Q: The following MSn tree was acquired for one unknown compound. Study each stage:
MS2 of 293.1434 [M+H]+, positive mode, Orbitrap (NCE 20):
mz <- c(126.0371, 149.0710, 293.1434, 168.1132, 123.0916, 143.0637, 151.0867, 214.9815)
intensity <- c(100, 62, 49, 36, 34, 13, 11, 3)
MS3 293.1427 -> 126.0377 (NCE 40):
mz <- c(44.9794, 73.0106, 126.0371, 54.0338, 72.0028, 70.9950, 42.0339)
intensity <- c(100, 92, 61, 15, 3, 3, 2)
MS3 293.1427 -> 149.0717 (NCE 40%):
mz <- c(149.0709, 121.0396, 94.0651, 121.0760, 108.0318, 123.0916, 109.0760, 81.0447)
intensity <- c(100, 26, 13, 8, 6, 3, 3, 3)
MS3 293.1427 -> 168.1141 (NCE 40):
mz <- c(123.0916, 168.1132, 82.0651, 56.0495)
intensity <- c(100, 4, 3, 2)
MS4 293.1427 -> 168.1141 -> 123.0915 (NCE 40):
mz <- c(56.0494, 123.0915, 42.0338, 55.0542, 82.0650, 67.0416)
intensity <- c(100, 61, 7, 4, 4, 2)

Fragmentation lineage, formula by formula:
C14H21N4OS+ -(C8H13N3O)-> C6H8NS+
C14H21N4OS+ -(C6H12N2S)-> C8H9N2O+
C14H21N4OS+ -(C6H7NS)-> C8H14N3O+ -(CH3NO)-> C7H11N2+
Deduce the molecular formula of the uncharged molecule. C14H20N4OS. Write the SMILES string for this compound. Cc1csc(C(C)NC(=O)Cc2c(C)nn(C)c2C)n1.
